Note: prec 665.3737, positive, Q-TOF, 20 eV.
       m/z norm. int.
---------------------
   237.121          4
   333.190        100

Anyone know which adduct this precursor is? [2M+H]+. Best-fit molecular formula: C15H23F3N4O. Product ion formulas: 333.190 C15H24F3N4O+.
